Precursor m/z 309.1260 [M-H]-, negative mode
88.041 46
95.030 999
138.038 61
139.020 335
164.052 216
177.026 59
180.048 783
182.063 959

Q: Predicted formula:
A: C15H19FN2O4
Q: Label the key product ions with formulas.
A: 182.063 C9H9FNO2-, 180.048 C9H7FNO2-, 95.030 C6H4F-
Q: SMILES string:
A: CN(CC(=O)O)CC1CN(C(=O)c2ccc(F)cc2)CCO1
Q: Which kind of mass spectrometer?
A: Bruker timsTOF Pro 2
Q: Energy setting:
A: 40 eV
Q: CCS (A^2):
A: 180.0
